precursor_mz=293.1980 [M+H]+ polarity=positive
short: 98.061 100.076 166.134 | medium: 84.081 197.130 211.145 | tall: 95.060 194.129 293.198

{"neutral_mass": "292.1899", "candidate_formulas": "C8H24N10S (+0.4 ppm), C12H25FN4O3 (-1.2 ppm), C15H24N4O2 (+2.7 ppm), C14H29ClN2O2 (-3.5 ppm), C10H22F2N8 (-9.7 ppm); 11 CHNOPSFCl formulas within 10 ppm", "formula": "C15H24N4O2", "fragments": "197.130 C10H17N2O2+; 194.129 C10H16N3O+; 95.060 C5H7N2+", "smiles": "N1(Cc2cnn(C)c2)CC(OC)CC1C(=O)N1CCCC1", "instrument": "Bruker timsTOF Pro 2", "collision_energy": "20 eV", "ccs": "168.0"}
